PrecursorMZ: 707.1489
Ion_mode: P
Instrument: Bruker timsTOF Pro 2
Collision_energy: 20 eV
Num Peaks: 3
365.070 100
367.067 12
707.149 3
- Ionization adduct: [2M+Na]+
- Neutral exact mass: 342.0805
- Neutral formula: C15H19ClN2O3S
- Anyone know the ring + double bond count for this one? 7
